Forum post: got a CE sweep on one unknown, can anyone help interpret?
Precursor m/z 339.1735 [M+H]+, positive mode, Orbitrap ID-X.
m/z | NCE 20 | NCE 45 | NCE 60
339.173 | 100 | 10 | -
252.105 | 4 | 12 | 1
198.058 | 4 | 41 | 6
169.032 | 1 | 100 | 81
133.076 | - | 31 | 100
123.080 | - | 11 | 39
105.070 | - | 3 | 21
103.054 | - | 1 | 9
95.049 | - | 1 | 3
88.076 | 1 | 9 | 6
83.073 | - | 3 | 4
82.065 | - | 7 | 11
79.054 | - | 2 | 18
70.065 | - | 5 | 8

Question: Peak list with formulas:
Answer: 252.105 C13H18NO2S+; 198.058 C9H12NO2S+; 169.032 C8H9O2S+; 123.080 C8H11O+; 105.070 C8H9+; 82.065 C5H8N+; 79.054 C6H7+
Question: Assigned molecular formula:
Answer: C17H26N2O3S
Question: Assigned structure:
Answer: CCc1ccc(S(=O)(=O)N2CCC(N3CCC(O)C3)CC2)cc1
